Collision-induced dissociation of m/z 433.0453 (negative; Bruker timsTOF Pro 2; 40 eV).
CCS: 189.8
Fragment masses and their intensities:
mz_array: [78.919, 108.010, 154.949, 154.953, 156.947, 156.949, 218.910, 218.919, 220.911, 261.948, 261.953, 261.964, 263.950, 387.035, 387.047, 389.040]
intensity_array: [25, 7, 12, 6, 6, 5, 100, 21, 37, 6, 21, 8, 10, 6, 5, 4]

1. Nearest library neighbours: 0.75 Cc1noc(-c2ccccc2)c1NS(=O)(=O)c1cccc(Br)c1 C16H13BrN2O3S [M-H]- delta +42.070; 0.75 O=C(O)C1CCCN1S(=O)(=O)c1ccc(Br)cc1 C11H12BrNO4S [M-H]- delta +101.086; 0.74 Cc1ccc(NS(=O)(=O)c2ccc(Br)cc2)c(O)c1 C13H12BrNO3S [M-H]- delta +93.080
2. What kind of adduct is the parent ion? [M+HCOO]-
3. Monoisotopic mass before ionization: 388.0456
4. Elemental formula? C15H21BrN2O3S
5. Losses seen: CH2O2 (formic acid from the adduct) to 387.035
6. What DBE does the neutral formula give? 6
7. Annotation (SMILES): C1CCC(NC(=O)c2ccc(Br)c(S(=O)(=O)N(C)C)c2)CC1
